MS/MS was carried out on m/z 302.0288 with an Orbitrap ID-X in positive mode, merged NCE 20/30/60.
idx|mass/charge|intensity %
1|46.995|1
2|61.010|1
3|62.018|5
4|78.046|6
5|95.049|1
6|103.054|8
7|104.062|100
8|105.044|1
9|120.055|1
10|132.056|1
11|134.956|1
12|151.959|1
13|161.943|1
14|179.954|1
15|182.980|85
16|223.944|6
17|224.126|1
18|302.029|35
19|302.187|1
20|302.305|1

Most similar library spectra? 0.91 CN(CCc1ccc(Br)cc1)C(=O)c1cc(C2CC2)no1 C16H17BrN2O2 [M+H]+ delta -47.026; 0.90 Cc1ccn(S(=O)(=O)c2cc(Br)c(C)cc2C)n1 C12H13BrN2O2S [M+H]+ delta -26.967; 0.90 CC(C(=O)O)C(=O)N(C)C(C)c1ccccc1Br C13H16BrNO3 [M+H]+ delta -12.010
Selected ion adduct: [M+H]+
What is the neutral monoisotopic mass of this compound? 301.0215
What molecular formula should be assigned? C14H12BrN3
Proposed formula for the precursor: C14H13BrN3+
Main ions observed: 182.980 C8H8Br+, 104.062 C8H8+, 103.054 C8H7+, 78.046 C6H6+
Count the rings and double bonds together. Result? 10
Compound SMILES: N#Cc1cccnc1NCCc1ccc(Br)cc1
Name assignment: 2-{[2-(4-bromophenyl)ethyl]amino}pyridine-3-carbonitrile
